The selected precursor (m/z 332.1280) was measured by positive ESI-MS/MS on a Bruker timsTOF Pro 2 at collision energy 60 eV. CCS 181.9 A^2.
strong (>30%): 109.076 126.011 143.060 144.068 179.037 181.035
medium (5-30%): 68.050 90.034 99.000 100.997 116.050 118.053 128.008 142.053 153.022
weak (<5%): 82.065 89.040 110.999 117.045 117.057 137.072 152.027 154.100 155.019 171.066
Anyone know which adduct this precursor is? [M+H]+
Composition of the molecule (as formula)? C16H18ClN5O
Structural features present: amide, benzene ring, imidazole, pyrazole, aryl chloride
SMILES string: Cc1n[nH]c(C)c1CC(=O)NC(C)c1nc2cc(Cl)ccc2[nH]1
